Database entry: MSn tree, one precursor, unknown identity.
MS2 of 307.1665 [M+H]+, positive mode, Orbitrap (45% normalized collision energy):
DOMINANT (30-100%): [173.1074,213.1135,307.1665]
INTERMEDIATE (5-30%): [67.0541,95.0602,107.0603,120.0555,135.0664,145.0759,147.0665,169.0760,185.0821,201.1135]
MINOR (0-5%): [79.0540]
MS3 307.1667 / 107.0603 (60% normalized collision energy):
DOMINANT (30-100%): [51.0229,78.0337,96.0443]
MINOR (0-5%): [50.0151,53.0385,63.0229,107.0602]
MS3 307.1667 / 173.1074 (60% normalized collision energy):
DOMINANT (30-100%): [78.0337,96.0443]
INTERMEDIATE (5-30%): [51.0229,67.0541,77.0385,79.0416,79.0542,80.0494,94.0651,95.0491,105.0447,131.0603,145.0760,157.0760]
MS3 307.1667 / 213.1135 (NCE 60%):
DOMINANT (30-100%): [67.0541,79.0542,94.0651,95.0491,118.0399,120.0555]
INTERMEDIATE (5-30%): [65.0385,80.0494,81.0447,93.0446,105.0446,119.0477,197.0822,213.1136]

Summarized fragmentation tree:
C17H19N6+, minus C11H12N4 gives C6H7N2+
C17H19N6+, minus C6H6N4 gives C11H13N2+
C17H19N6+, minus C5H6N2 gives C12H13N4+
FORMULA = C17H18N6
SMILES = c1ccc(N2CC3CCN(c4ccc5nccn5n4)C3C2)nc1
